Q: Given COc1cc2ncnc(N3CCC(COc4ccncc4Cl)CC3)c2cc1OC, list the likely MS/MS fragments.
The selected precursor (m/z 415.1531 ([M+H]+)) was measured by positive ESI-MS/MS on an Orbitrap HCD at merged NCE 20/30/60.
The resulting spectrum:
81.0696/2 = C6H9+; 98.0961/2 = C6H12N+; 186.0662/2 = C10H8N3O+; 187.0739/2; 189.0658/6 = C10H9N2O2+; 202.0609/3 = C10H8N3O2+; 206.0923/2 = C10H12N3O2+; 218.0924/20 = C11H12N3O2+; 232.1080/3 = C12H14N3O2+; 242.1286/2 = C14H16N3O+; 258.1239/4 = C14H16N3O2+; 270.1240/6 = C15H16N3O2+; 271.1315/3; 272.1400/4 = C15H18N3O2+; 286.1550/100 = C16H20N3O2+; 415.1525/43 = C21H24ClN4O3+
